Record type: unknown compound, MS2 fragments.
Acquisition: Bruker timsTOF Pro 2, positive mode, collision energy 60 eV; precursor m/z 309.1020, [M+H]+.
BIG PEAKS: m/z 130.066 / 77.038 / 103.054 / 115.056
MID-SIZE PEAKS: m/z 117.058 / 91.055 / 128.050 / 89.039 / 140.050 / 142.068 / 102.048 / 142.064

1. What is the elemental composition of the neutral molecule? C13H16N4O3S
2. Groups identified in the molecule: alcohol; sulfonamide; benzene ring
3. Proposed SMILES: O=S(=O)(NCc1cn(-c2ccccc2CO)nn1)C1CC1
4. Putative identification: N-({1-[2-(hydroxymethyl)phenyl]-1H-1,2,3-triazol-4-yl}methyl)cyclopropanesulfonamide
